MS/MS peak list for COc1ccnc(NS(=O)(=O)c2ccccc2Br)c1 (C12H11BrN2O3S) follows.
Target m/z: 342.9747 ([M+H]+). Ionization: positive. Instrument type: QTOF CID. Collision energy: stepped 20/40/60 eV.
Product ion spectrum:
moderate: [78.034 82.029 93.045 94.053 97.052 108.045 123.056 154.949]
intense: [95.061 124.063 342.975]
